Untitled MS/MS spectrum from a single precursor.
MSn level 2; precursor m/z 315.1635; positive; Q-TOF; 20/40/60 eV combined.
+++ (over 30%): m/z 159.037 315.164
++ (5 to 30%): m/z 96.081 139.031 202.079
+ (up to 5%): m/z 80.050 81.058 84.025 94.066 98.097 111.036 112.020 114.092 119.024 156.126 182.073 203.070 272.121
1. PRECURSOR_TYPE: [M+H]+
2. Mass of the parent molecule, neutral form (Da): 314.1554
3. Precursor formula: C14H21F2N4O2+
4. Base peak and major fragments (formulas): 202.079 C8H10F2N3O+, 159.037 C6H5F2N2O+, 139.031 C6H4FN2O+, 119.024 C6H3N2O+, 96.081 C6H10N+
5. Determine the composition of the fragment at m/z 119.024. C6H3N2O+
6. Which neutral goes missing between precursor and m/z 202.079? C6H11NO
7. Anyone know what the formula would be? C14H20F2N4O2
8. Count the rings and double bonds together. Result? 6
9. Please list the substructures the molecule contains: amide; tertiary amine; piperidine; morpholine; pyrazole
10. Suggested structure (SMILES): CN1CCC2OCCN(C(=O)c3ccnn3CC(F)F)C2C1
